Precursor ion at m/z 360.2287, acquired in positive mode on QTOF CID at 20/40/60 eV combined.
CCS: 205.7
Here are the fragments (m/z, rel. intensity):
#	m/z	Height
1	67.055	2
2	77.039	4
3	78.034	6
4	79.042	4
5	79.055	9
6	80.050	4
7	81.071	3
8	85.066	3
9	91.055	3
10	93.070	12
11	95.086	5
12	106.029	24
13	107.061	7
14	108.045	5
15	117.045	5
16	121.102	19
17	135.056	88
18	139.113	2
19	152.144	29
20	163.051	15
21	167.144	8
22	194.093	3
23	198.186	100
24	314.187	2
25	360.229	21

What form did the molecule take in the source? [M+H]+
Assignment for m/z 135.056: C7H7N2O+
Seeing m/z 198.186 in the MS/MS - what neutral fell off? C8H6N2O2
Identify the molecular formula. C20H29N3O3
Count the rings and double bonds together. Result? 8
Annotated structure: CCOC1CC(N(C)C(=O)CNC(=O)c2cccnc2)C12CCCCC2
